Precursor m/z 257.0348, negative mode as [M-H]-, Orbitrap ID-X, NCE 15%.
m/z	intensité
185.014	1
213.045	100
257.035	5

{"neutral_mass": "258.0428", "formula": "C8H7F5N2O2", "fragments": "213.045 C7H6F5N2-", "neutral_losses": "CO2 (carbon dioxide) to 213.045", "rdbe": "4", "smiles": "CCn1nc(C(F)(F)F)c(C(=O)O)c1C(F)F", "name": "5-(difluoromethyl)-1-ethyl-3-(trifluoromethyl)-1H-pyrazole-4-carboxylic acid"}
